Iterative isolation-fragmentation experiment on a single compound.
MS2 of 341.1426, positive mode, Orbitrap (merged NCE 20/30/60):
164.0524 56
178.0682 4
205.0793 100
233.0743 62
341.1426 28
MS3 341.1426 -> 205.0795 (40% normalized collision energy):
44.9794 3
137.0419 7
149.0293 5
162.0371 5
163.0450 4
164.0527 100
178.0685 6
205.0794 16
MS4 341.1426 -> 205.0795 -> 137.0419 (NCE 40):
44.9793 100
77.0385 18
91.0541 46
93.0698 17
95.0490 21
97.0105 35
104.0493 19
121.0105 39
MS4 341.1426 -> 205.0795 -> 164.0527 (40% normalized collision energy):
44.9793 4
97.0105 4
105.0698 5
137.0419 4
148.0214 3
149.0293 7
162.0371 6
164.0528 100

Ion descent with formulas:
C18H21N4OS+ -(C7H8N2O)-> C11H13N2S+ -(C2H3N)-> C9H10NS+
Adduct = [M+H]+
Formula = C18H20N4OS
Smiles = Cc1ccc(C)c2sc(N(C)CC(=O)NCc3cccnc3)nc12
